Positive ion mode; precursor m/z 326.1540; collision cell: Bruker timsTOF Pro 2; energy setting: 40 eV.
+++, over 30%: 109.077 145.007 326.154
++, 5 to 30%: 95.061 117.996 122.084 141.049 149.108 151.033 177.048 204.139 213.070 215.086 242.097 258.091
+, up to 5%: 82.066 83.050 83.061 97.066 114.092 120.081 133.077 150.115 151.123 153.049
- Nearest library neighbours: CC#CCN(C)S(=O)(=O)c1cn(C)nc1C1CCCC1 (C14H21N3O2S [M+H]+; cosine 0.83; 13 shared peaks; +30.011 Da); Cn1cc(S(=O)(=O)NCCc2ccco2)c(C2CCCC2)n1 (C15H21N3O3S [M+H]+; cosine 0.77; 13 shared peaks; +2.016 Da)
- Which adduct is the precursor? [M+H]+
- Neutral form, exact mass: 325.1460
- Possible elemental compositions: C15H20F5NO (+0.7 ppm), C15H23N3O3S (+2.2 ppm), C9H24N7O2PS (+5.4 ppm), C17H24ClNO3 (+6.9 ppm), C16H24NO4P (+7.5 ppm); 36 CHNOPSFCl formulas within 10 ppm
- What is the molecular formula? C15H23N3O3S
- Product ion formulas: 242.097 C10H16N3O2S+; 213.070 C9H13N2O2S+; 145.007 C4H5N2O2S+; 117.996 C3H4NO2S+; 109.077 C6H9N2+
- Sum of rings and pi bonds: 6
- Output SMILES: Cn1cc(S(=O)(=O)N2CC3(CCOC3)C2)c(C2CCCC2)n1
